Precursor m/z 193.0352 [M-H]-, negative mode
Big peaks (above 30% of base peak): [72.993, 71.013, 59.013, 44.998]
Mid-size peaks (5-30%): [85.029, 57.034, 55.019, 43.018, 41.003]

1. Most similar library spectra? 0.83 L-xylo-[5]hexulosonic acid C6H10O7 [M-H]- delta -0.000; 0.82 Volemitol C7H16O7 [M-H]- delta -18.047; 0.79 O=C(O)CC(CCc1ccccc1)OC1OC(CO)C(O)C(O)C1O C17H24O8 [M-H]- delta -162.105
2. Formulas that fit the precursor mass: C6H10O7 (-0.9 ppm), C7H9ClF2N2 (+1.3 ppm), C5H5F3N4O (+4.8 ppm)
3. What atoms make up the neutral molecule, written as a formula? C6H10O7
4. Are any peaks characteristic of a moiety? 59.013 = acetate or sugar cross-ring ion
5. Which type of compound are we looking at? Organooxygen compounds / Carbohydrates and carbohydrate conjugates
6. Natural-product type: Carbohydrates / Saccharides
7. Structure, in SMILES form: O=C(O)C1OC(O)C(O)C(O)C1O
8. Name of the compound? D-GlcA
9. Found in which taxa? Solanum lycopersicum, Eremurus turkestanicus, Eremurus roseolus and 2 more
10. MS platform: Orbitrap ID-X
11. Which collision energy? NCE 60%
